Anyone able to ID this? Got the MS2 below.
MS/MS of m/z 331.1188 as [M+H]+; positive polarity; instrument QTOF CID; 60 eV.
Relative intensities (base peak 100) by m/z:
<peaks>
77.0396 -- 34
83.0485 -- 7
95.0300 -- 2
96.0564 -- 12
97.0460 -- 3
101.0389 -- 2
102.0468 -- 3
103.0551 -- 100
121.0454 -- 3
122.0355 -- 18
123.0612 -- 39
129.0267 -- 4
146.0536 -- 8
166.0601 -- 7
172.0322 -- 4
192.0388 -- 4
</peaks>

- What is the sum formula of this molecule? C14H14F4N4O
- Key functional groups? urea; benzene ring; pyrazole; trifluoromethyl; aryl fluoride
- Compound: 1-[2-(3-fluorophenyl)ethyl]-3-[1-(2,2,2-trifluoroethyl)-1H-pyrazol-3-yl]urea
- Structure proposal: O=C(NCCc1cccc(F)c1)Nc1ccn(CC(F)(F)F)n1
